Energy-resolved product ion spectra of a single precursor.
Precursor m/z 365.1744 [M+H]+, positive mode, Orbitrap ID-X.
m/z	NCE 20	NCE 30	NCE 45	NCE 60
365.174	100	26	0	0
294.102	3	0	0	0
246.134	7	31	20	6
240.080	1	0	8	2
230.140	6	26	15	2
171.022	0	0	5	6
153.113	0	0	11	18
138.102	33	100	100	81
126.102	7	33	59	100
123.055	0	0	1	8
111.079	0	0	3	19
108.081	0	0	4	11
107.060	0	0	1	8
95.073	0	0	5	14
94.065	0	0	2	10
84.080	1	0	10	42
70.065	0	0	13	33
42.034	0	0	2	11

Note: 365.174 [C16H25N6O2S+] is the top peak at low CE, replaced by 126.102 [C6H12N3+] once the energy is high.
fragments: 230.140 C12H16N5+; 153.113 C7H13N4+; 138.102 C7H12N3+; 126.102 C6H12N3+; 111.079 C5H9N3+; 70.065 C4H8N+; 42.034 C2H4N+
formula: C16H24N6O2S
smiles: CC(C)c1nnc(CNc2ccc(S(=O)(=O)N3CCCC3)cn2)n1C
